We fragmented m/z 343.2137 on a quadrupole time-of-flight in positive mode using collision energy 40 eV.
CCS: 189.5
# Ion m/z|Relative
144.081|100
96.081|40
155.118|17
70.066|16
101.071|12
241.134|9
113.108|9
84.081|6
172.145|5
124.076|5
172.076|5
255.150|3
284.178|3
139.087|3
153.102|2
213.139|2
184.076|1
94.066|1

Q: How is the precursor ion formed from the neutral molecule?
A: [M+H]+
Q: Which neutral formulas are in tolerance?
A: C19H26N4O2 (+2.5 ppm), C19H34OS2 (+3.8 ppm), C14H26F4N4O (+6.3 ppm); 33 CHNOPSFCl formulas within 10 ppm
Q: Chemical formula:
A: C19H26N4O2
Q: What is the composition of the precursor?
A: C19H27N4O2+
Q: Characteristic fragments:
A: 84.081 = tetrahydropyridinium (piperidine type)
Q: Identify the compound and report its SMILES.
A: CNC(=O)CN1CCC(NC(=O)Cc2c[nH]c3cc(C)ccc23)CC1
